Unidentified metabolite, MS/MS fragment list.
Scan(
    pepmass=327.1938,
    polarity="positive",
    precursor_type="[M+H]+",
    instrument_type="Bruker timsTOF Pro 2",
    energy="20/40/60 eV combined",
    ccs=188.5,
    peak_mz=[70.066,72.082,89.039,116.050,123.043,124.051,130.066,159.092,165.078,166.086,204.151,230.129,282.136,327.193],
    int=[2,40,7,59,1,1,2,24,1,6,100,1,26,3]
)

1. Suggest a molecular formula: C17H22N6O
2. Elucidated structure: CN(C)CCN(Cc1ccc(C#N)cc1)C(=O)Nc1cnn(C)c1
